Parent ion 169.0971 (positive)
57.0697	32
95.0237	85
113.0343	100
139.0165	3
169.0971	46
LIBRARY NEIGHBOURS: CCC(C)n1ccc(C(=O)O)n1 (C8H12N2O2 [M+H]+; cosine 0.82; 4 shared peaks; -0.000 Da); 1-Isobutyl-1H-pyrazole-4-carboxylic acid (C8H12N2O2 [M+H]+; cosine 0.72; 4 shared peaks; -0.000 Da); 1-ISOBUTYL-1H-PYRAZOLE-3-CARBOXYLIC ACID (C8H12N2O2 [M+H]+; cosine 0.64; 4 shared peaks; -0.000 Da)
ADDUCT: [M+H]+
CANDIDATE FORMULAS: C8H12N2O2 (-0.3 ppm)
FORMULA: C8H12N2O2
NEUTRAL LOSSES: C4H8 (butene) to 113.0343
DIAGNOSTIC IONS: 57.0697 = butyl cation
RDBE: 4
GROUPS: carboxylic acid; pyrazole
NAME: 1-ISOBUTYL-1H-PYRAZOLE-5-CARBOXYLIC ACID
SMILES: CC(C)Cn1nccc1C(=O)O
INSTRUMENT: Orbitrap ID-X
COLLISION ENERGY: NCE 15
